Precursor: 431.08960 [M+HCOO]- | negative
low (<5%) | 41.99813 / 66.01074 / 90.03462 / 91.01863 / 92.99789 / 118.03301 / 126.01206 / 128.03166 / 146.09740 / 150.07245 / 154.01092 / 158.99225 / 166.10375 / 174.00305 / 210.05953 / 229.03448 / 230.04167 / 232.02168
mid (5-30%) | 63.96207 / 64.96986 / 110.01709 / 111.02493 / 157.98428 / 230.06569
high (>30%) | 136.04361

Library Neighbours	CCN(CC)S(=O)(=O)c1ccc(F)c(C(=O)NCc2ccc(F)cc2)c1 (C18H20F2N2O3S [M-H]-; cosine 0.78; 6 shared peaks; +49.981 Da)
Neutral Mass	386.0912
Candidate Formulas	C19H15FN2O6 (0.0 ppm), C17H17F3N2O3S (+0.5 ppm), C21H20FO2PS (+2.2 ppm), C9H21F3N4O5S2 (+2.2 ppm), C16H22ClF3O3S (-4.2 ppm); 92 CHNOPSFCl formulas within 5 ppm
Formula	C17H17F3N2O3S
Fragments	230.06569 C10H13FNO2S-; 157.98428 C6H3FO2S-; 136.04361 C4H10NO2S-; 64.96986 HO2S-; 63.96207 O2S-
Smiles	CCC(C)NS(=O)(=O)c1ccc(F)c(C(=O)Nc2ccc(F)c(F)c2)c1
Instrument	Orbitrap ID-X
Collision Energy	NCE 60
